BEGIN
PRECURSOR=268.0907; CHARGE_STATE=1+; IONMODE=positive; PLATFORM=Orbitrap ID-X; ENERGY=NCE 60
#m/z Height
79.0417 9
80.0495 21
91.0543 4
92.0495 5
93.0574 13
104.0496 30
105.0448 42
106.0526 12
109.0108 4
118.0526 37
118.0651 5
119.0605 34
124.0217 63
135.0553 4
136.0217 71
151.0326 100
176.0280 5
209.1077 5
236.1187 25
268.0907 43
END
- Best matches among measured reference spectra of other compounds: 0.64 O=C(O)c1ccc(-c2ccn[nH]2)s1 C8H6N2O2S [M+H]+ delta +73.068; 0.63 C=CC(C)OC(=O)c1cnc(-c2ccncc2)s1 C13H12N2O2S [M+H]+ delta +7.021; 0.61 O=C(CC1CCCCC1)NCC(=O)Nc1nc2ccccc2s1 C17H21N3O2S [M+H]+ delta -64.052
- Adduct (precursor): [M+H]+
- Give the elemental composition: C15H13N3S
- Structural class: Benzenoids > Benzene and substituted derivatives > Aniline and substituted anilines
- Please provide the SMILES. Cc1cccc(Nc2nc(-c3ccncc3)cs2)c1
